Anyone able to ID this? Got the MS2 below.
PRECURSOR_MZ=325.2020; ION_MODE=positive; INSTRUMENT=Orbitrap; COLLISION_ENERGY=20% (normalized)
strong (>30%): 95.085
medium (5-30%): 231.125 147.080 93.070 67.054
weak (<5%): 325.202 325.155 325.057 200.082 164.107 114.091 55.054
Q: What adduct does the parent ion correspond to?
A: [M+H]+
Q: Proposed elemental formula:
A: C19H24N4O
Q: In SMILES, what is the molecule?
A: Cc1cn(-c2ccccc2)nc1NC(=O)N(C)C(C1CC1)C1CC1
